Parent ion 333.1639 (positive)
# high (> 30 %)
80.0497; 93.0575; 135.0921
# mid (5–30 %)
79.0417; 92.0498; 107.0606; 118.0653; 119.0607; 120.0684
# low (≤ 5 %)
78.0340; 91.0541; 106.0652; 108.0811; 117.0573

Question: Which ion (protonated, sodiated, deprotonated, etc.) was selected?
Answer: [M+H]+
Question: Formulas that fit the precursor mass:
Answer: C18H21F5 (+0.8 ppm), C18H24N2O2S (+2.3 ppm), C15H22F6O (-2.6 ppm); 53 CHNOPSFCl formulas within 10 ppm
Question: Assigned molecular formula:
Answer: C18H24N2O2S
Question: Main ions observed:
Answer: 135.0921 C8H11N2+, 120.0684 C7H8N2+, 119.0607 C7H7N2+, 118.0653 C8H8N+, 107.0606 C6H7N2+, 93.0575 C6H7N+, 80.0497 C5H6N+, 79.0417 C5H5N+
Question: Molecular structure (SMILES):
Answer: CCN(Cc1ccncc1)S(=O)(=O)c1ccc(C(C)(C)C)cc1
Question: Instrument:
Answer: Bruker timsTOF Pro 2
Question: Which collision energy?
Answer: 60 eV
Question: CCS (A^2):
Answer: 191.0
